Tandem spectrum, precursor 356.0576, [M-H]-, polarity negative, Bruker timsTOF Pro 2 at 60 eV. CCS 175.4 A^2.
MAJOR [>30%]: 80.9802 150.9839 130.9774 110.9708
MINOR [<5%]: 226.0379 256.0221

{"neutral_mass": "357.0646", "precursor_ion": "C16H13F3NO3S-", "fragments": "150.9839 C5H2F3S-, 130.9774 C5HF2S-, 80.9802 C4HS-", "formula": "C16H14F3NO3S", "rdbe": "9", "groups": "carboxylic acid; amide; benzene ring; thiophene; trifluoromethyl", "smiles": "CC(CNC(=O)c1cscc1C(F)(F)F)(C(=O)O)c1ccccc1"}
